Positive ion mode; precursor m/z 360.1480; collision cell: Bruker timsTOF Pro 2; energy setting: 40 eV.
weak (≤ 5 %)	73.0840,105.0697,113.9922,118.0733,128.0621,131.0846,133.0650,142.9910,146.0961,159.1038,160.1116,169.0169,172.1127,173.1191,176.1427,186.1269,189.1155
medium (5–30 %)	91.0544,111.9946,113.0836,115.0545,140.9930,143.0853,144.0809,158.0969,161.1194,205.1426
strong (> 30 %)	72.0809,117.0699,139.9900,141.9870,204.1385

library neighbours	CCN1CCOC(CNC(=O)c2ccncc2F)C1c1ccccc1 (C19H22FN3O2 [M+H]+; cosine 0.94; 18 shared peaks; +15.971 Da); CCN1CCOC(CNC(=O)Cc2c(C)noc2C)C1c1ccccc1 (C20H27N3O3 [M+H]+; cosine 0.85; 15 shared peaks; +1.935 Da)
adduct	[M+H]+
formula	C19H22ClN3O2
fragments	204.1385 C13H18NO+, 161.1194 C11H15N+, 144.0809 C10H10N+, 139.9900 C6H3ClNO+, 117.0699 C9H9+, 113.0836 C6H11NO+, 91.0544 C7H7+, 72.0809 C4H10N+
groups	amide; tertiary amine; benzene ring; pyridine; morpholine; aryl chloride
smiles	CCN1CCOC(CNC(=O)c2ccncc2Cl)C1c1ccccc1
